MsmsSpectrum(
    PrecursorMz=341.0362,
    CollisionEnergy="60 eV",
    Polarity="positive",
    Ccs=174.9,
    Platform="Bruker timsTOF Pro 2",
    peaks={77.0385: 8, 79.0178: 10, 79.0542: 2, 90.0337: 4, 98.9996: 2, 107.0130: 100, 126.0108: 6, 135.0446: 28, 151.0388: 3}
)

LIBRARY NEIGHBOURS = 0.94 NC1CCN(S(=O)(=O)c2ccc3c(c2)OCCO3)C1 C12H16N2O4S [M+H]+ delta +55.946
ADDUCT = [M+H]+
FORMULA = C14H13ClN2O4S
PRECURSOR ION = C14H14ClN2O4S+
FRAGMENTS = 135.0446 C8H7O2+, 126.0108 C6H5ClN+, 107.0130 C6H3O2+, 79.0178 C5H3O+, 77.0385 C6H5+
DIAGNOSTIC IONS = 77.0385 = phenyl
NAME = N-[(3-chloropyridin-2-yl)methyl]-2,3-dihydro-1,4-benzodioxine-6-sulfonamide
SMILES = O=S(=O)(NCc1ncccc1Cl)c1ccc2c(c1)OCCO2
